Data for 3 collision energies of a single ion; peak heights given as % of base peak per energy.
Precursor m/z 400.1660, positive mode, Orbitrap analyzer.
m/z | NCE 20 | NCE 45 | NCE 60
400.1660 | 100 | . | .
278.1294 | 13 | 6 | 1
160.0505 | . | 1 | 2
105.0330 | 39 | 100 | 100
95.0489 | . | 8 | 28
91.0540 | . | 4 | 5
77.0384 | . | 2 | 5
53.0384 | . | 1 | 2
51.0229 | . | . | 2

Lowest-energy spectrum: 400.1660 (C24H22N3O3+) on top. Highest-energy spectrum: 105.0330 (C7H5O+) on top.
Fragmented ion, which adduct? [M+H]+
Proposed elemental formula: C24H21N3O3
So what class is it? Benzimidazoles
Translate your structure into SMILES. O=C(O)c1ccc2c(c1)nc(NC(=O)c1ccccc1)n2CCCc1ccccc1
